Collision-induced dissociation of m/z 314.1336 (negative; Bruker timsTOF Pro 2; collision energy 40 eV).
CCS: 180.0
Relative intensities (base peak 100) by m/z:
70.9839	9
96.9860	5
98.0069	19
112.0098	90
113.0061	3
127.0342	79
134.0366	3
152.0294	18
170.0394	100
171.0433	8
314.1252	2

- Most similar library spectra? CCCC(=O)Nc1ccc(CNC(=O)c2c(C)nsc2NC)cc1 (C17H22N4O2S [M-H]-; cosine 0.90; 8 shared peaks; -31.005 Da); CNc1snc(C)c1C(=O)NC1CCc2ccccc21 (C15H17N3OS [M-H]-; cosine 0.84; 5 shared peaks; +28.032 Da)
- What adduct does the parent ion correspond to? [M-H]-
- Uncharged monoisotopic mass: 315.1405
- So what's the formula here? C17H21N3OS
- What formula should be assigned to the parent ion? C17H20N3OS-
- Putative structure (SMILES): CNc1snc(C)c1C(=O)NCC1CCCc2ccccc21
